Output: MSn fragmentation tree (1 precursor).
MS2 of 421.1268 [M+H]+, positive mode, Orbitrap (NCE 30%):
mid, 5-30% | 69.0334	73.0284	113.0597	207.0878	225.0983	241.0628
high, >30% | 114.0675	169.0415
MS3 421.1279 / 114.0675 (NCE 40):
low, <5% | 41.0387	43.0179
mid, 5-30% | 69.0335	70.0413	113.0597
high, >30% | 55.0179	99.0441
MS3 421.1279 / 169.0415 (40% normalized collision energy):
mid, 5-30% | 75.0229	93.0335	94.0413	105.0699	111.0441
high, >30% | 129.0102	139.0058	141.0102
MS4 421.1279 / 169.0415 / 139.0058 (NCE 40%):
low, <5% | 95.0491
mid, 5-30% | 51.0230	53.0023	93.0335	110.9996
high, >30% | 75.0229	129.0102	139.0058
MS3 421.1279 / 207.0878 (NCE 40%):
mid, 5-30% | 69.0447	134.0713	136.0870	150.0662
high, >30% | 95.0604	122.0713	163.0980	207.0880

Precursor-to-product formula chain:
C19H22ClN4O5+, minus C13H12ClN4O3 gives C6H10O2+
C19H22ClN4O5+, minus C10H12N4O4 gives C9H10ClO+
C19H22ClN4O5+, minus C10H11ClO3 gives C9H11N4O2+
Formula: C19H21ClN4O5
Smiles: Cn1c(=O)c2c(ncn2CCOC(=O)C(C)(C)Oc2ccc(Cl)cc2)n(C)c1=O
Name: Etofylline clofibrate
